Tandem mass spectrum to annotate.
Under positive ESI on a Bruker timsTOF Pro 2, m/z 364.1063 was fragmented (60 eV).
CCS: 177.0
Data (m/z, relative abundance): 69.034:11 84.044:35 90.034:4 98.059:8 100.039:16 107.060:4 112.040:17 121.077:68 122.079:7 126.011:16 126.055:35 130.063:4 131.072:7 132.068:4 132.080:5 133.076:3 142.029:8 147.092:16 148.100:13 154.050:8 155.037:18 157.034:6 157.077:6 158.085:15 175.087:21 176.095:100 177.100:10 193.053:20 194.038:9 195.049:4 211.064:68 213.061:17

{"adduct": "[M+H]+", "formula": "C17H18ClN3O4", "smiles": "O=C(CCN1C(=O)CCC1=O)Nc1cc(N2CCCC2=O)ccc1Cl"}
